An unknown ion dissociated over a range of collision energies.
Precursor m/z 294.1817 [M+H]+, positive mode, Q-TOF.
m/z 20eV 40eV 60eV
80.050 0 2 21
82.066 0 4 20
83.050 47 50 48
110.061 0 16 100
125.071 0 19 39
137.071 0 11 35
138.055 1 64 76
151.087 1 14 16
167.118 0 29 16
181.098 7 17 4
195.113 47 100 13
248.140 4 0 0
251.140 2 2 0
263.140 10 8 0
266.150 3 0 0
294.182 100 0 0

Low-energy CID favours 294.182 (C15H24N3O3+), whereas high-energy CID favours 110.061 (C6H8NO+).
Question: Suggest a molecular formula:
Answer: C15H23N3O3
Question: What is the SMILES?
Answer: CCCc1nc(C(=O)N2CCN(C)C3(CCOC3)C2)co1
